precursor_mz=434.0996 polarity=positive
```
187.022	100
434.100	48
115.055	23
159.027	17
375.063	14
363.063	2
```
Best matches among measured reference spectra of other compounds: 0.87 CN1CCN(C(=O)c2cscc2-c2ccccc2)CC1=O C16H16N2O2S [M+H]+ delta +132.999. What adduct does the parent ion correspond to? [M+H]+. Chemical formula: C23H19N3O2S2. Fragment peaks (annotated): 375.063 C21H15N2OS2+; 187.022 C11H7OS+; 159.027 C10H7S+. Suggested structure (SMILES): CC(=O)NCc1ccc(-c2csc(NC(=O)c3sccc3-c3ccccc3)n2)cc1. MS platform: Bruker timsTOF Pro 2. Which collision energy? 20/40/60 eV combined. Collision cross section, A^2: 208.8.
